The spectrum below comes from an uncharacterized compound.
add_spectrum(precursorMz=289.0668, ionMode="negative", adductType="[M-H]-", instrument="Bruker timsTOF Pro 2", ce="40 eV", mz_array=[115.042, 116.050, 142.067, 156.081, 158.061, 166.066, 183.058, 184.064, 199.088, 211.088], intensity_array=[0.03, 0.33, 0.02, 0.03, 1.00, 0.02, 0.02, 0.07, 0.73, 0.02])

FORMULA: C14H14N2O3S
SMILES: O=C(NC1(C(=O)O)CCSC1)c1ccc2cc[nH]c2c1
NAME: 3-(1H-indole-6-amido)thiolane-3-carboxylic acid
